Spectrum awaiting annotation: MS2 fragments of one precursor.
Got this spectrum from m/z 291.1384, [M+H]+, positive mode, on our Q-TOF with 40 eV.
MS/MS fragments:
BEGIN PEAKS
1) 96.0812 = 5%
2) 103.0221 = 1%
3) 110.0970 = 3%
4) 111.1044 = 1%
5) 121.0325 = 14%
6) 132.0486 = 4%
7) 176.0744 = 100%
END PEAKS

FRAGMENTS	176.0744 C7H14NO2S+, 132.0486 C5H10NOS+, 121.0325 C4H9O2S+, 96.0812 C6H10N+
FORMULA	C12H22N2O4S
RDBE	3
GROUPS	amide, tertiary amine, morpholine
SMILES	CC1CCN(CC(=O)N2CCOCC2)CCS1(=O)=O
